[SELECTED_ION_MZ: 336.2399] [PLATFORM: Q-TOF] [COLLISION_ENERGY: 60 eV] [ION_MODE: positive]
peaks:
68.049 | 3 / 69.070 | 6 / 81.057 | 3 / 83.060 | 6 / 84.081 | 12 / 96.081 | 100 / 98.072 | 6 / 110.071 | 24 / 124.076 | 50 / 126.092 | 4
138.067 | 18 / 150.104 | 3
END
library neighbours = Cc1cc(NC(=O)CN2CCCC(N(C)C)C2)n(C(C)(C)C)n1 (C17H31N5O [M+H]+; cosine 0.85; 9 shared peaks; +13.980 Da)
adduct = [M+H]+
neutral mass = 335.2321
candidate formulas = C17H29N5O2 (+1.5 ppm), C15H34N3O3P (-3.4 ppm), C12H27F2N9 (-9.3 ppm), C17H34FNO2S (+9.5 ppm); 11 CHNOPSFCl formulas within 10 ppm
formula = C17H29N5O2
smiles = Cc1cc(NC(=O)CN2CCCCC2CC(N)=O)n(C(C)(C)C)n1
name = N-(1-tert-butyl-3-methyl-1H-pyrazol-5-yl)-2-[2-(carbamoylmethyl)piperidin-1-yl]acetamide
